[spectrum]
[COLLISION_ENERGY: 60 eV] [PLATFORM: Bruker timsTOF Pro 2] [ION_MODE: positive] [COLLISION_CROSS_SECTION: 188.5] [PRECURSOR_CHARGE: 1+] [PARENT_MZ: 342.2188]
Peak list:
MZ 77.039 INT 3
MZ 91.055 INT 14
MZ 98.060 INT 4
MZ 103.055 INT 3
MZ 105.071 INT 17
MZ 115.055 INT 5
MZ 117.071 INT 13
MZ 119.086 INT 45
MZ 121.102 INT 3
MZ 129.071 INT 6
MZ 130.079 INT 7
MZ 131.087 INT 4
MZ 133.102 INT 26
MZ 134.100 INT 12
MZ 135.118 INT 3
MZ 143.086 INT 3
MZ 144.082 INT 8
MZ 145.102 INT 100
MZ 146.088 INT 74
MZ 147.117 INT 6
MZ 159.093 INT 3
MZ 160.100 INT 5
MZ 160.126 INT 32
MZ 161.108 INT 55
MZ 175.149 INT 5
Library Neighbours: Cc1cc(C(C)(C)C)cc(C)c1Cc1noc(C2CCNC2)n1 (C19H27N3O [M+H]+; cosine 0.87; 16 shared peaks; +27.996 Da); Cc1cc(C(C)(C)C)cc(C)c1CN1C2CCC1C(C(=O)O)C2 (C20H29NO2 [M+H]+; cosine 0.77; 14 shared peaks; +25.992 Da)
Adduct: [M+H]+
Candidate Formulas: C10H28FN9OS (-1.9 ppm), C20H27N3O2 (+3.5 ppm), C12H32ClN7S (-3.9 ppm), C10H31N9S2 (-8.4 ppm); 28 CHNOPSFCl formulas within 10 ppm
Formula: C20H27N3O2
Diagnostic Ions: 91.055 = benzyl/tropylium
Smiles: Cc1cc(C(C)(C)C)cc(C)c1Cc1noc(C2CC(=O)N(C)C2)n1
